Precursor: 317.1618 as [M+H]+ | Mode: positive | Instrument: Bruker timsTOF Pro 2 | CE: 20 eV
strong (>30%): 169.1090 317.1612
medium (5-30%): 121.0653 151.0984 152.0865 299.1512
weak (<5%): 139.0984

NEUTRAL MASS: 316.1535
PRECURSOR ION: C16H21N4O3+
FRAGMENTS: 299.1512 C16H19N4O2+; 169.1090 C7H13N4O+; 151.0984 C7H11N4+; 139.0984 C6H11N4+; 121.0653 C8H9O+
NEUTRAL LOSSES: H2O (water) to 299.1512
FORMULA: C16H20N4O3
RDBE: 9
GROUPS: amide; methoxy; benzene ring
SMILES: COc1ccccc1CC(=O)NC1CCOC1c1nc(C)n[nH]1
NAME: 2-(2-methoxyphenyl)-N-[(2R,3S)-2-(3-methyl-1H-1,2,4-triazol-5-yl)oxolan-3-yl]acetamide
